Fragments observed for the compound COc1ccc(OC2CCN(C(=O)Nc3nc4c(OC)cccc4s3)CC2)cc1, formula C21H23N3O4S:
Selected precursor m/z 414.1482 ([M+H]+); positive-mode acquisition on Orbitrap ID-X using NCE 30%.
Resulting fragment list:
84.081	29	C5H10N+
110.060	10	C6H8NO+
206.081	4	C11H12NO3+
207.023	100	C9H7N2O2S+
208.133	37	C12H18NO2+
234.113	18	C13H16NO3+
